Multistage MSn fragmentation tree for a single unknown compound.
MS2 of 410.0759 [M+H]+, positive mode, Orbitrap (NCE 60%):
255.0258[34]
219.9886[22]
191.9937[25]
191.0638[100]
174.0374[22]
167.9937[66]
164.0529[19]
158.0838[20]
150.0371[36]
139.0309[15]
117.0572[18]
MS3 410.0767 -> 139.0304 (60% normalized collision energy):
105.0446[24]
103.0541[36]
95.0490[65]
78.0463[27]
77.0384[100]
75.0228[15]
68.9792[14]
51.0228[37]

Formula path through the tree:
C18H21ClN3O2S2+ -(C10H13N3O2S2)-> C8H8Cl+
1. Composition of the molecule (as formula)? C18H20ClN3O2S2
2. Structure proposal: Cc1cc(-c2c(C)sc(C)c2S(=O)(=O)NCCc2ccc(Cl)cc2)n[nH]1
3. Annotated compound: N-[2-(4-CHLOROPHENYL)ETHYL]-2,5-DIMETHYL-4-(3-METHYL-1H-PYRAZOL-5-YL)THIOPHENE-3-SULFONAMIDE
